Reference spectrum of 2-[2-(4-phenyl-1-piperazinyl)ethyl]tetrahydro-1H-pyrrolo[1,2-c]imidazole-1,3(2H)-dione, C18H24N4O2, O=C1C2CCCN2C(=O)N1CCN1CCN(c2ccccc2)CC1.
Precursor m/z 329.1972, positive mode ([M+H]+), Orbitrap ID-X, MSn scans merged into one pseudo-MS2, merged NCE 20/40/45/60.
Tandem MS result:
S >30%	70.0286 [C3H4NO+], 139.0865 [C7H11N2O+], 329.1970 [C18H25N4O2+]
M 5-30%	42.0338 [C2H4N+], 65.0384 [C5H5+], 70.0650 [C4H8N+], 92.0493 [C6H6N+], 96.0443 [C5H6NO+], 100.0755 [C5H10NO+], 120.0806 [C8H10N+], 145.0759 [C9H9N2+], 167.0815 [C8H11N2O2+], 210.1238 [C10H16N3O2+]
W <5%	56.0494 [C3H6N+], 68.0494 [C4H6N+], 77.0384 [C6H5+], 84.0805 [C5H10N+], 160.0995 [C10H12N2+], 232.1446 [C13H18N3O+], 242.1289 [C14H16N3O+]
